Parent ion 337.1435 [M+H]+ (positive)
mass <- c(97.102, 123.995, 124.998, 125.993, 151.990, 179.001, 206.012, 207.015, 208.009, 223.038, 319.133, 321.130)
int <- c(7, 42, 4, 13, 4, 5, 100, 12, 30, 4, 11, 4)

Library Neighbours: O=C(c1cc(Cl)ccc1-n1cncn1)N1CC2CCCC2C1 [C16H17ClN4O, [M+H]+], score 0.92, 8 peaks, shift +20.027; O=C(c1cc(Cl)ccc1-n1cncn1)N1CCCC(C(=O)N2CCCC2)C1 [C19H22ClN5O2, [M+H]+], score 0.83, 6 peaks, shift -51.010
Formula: C16H21ClN4O2
Fragments: 319.133 C16H20ClN4O+, 223.038 C9H8ClN4O+, 206.012 C9H5ClN3O+, 151.990 C7H3ClNO+, 123.995 C6H3ClN+, 97.102 C7H13+
Groups: amide; alcohol; benzene ring; aryl chloride
Name: 5-chloro-N-(4-hydroxy-5-methylhexan-3-yl)-2-(1H-1,2,4-triazol-1-yl)benzamide
Smiles: CCC(NC(=O)c1cc(Cl)ccc1-n1cncn1)C(O)C(C)C
Instrument: Bruker timsTOF Pro 2
Collision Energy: 20/40/60 eV combined
Ccs: 180.9
